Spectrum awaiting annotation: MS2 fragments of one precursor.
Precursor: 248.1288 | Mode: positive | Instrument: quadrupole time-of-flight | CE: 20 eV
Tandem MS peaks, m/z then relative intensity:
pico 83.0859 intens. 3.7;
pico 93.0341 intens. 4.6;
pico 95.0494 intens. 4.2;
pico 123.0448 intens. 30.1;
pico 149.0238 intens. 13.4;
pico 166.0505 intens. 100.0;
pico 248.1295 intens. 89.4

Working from [M+H]+: M = 248.1288 - 1.0073 = 247.1215 Da.
Neutral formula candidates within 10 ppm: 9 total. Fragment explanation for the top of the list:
C7H17N7OS 0.0 ppm, 100%
C14H17NO3 +2.8 ppm, 100%
C8H18N5O2P +6.9 ppm, 100%
C7H14FN7O2 +9.0 ppm, 100%
Equal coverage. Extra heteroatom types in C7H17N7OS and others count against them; C14H17NO3 stands (+2.8 ppm, RDBE 7).
Observed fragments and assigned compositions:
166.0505 C8H8NO3+, loss of C6H10
149.0238 C8H5O3+, loss of C6H13N
123.0448 C7H7O2+, loss of C7H11NO
95.0494 C6H7O+, loss of C8H11NO2
93.0341 C6H5O+, loss of C8H13NO2
Product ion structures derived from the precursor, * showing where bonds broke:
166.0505 *NC(=O)c1ccc2c(c1)OCO2
149.0238 *C(=O)c1ccc2c(c1)OCO2
123.0448 *c1ccc2c(c1)OCO2
Assigned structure CC1CCCC1NC(=O)c1ccc2c(c1)OCO2; molecular formula C14H17NO3.
